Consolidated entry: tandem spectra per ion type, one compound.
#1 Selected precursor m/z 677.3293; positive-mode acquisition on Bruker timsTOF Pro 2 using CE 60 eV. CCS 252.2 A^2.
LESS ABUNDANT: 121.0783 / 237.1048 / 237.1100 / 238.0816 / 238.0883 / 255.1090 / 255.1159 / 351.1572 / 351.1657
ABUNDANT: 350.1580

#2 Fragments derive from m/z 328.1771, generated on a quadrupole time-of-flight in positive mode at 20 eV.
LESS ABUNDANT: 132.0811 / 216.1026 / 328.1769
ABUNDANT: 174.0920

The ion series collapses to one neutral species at 327.1700 from 677.3293 as [2M+Na]+, 327.1698 from 328.1771 as [M+H]+.
{"formula": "C17H21N5O2", "fragments": "from the [2M+Na]+ precursor, 350.1580 C17H21N5NaO2+", "smiles": "CC(=O)N1CCc2ccccc2C1CC(=O)NCc1cnnn1C"}
